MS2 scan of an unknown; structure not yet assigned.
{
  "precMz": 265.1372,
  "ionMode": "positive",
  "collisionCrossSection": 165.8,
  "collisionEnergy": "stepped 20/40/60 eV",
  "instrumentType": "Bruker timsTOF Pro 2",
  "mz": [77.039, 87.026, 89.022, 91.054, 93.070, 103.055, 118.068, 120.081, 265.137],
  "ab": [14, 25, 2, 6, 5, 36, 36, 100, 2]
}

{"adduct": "[M+H]+", "formula": "C14H20N2OS", "groups": "amide; primary amine; thioether; benzene ring", "smiles": "CN(C(=O)C(N)Cc1ccccc1)C1CCSC1"}
